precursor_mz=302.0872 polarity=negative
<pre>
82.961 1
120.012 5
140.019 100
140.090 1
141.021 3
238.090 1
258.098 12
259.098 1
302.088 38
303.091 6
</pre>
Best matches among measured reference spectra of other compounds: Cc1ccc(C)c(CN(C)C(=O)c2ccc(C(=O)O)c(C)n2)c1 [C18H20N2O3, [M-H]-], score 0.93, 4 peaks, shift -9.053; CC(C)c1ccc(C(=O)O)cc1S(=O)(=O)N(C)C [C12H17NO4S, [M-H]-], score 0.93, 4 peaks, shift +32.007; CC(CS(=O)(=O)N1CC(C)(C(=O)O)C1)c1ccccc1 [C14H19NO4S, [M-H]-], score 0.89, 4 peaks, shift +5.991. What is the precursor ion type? [M-H]-. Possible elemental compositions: C13H18FNO4S (+1.4 ppm), C9H23ClN3O2PS (+2.5 ppm), C8H21N3O5S2 (+7.3 ppm), C10H20Cl2FN3O2 (+9.3 ppm); 44 CHNOPSFCl formulas within 10 ppm. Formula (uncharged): C13H18FNO4S. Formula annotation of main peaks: 258.098 C12H17FNO2S-, 140.019 C3H7FNO2S-, 120.012 C3H6NO2S-. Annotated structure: C(C)(C)c1ccc(C(=O)O)cc1S(=O)(=O)N(C)CCF. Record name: 3-[(2-fluoroethyl)(methyl)sulfamoyl]-4-(propan-2-yl)benzoic acid. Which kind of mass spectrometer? Bruker timsTOF Pro 2. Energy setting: 20 eV. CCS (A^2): 171.4.
